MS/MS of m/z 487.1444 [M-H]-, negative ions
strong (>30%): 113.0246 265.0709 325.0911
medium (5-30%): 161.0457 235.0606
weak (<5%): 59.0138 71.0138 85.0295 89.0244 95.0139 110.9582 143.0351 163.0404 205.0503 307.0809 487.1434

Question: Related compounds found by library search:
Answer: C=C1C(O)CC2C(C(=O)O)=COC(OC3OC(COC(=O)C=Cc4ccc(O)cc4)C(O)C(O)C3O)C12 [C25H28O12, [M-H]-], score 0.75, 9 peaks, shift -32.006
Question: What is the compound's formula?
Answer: C21H28O13
Question: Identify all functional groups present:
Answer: ester, phenol, alcohol, glycoside, benzene ring
Question: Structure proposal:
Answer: O=C(C=Cc1ccc(O)cc1)OCC1OC(O)C(OC2OC(CO)C(O)C(O)C2O)C(O)C1O
Question: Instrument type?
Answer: Orbitrap ID-X
Question: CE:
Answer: NCE 15%
